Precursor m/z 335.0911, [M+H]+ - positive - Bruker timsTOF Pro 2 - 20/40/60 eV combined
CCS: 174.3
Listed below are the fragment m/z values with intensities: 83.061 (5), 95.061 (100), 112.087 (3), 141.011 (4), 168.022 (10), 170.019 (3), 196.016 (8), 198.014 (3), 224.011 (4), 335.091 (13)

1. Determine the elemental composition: C15H15ClN4O3
2. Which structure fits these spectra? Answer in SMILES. Cn1nccc1CNC(=O)CN1C(=O)COc2ccc(Cl)cc21
